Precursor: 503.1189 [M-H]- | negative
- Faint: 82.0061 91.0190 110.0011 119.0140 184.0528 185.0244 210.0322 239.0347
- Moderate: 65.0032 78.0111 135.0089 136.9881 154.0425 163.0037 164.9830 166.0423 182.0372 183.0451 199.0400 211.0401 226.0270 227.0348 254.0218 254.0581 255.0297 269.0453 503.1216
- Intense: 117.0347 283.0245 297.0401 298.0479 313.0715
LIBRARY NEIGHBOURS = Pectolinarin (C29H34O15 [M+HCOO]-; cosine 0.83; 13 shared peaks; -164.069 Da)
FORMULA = C24H24O12
CLASS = Flavonoids
NP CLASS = Shikimates and Phenylpropanoids / Flavonoids
NAME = Comanthosid A
SMILES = COC(=O)C1OC(Oc2cc3oc(-c4ccc(OC)cc4)cc(=O)c3c(O)c2OC)C(O)C(O)C1O
REPORTED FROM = Comanthosphace japonica
INSTRUMENT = Orbitrap ID-X, MSn scans merged into one pseudo-MS2
COLLISION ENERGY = NCE 20/30/40/60 merged
